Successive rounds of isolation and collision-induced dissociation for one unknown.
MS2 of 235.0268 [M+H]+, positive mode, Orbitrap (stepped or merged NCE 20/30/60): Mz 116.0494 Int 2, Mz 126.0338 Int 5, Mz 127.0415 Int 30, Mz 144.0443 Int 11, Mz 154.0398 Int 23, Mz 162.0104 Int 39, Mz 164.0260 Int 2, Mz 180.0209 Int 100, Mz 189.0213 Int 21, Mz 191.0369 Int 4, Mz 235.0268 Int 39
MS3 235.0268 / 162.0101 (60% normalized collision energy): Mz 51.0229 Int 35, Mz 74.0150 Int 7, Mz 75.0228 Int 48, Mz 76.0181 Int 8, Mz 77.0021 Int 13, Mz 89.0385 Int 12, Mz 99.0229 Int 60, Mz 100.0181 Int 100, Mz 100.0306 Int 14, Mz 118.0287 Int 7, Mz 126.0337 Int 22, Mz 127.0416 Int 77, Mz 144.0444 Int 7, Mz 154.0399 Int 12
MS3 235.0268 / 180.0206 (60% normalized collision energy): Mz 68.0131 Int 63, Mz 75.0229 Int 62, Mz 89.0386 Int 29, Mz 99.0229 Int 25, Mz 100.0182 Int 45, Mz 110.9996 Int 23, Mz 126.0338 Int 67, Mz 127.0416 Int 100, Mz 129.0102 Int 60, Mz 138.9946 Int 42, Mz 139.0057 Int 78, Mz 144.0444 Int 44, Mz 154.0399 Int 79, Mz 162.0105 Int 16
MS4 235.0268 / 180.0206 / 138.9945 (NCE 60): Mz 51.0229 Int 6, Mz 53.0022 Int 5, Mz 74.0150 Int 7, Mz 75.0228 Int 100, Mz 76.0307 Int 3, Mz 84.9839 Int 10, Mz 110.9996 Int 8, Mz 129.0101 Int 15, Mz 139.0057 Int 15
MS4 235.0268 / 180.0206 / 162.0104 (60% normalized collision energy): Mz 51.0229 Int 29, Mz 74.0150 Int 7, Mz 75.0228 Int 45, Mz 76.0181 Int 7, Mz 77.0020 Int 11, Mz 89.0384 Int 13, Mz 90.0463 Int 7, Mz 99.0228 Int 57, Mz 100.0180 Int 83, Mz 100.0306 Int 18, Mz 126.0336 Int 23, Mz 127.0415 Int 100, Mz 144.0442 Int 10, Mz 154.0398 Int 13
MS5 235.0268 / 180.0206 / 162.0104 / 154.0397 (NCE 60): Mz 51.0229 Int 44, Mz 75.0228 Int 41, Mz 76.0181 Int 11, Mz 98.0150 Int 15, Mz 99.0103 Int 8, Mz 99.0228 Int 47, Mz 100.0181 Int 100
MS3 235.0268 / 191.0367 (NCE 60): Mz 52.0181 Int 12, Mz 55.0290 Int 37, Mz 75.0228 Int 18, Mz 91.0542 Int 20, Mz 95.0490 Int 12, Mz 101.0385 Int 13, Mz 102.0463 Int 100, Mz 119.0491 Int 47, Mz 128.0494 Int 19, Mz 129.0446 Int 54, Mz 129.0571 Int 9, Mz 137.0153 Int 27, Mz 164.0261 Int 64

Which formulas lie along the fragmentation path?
C11H8ClN2O2+, minus C2HNO gives C9H7ClNO+, minus C2H3N gives C7H4ClO+
C11H8ClN2O2+, minus C2HNO gives C9H7ClNO+, minus H2O gives C9H5ClN+
C11H8ClN2O2+, minus CO2 gives C10H8ClN2+
Which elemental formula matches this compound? C11H7ClN2O2
In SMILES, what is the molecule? O=C(O)c1cc(-c2ccccc2Cl)ncn1
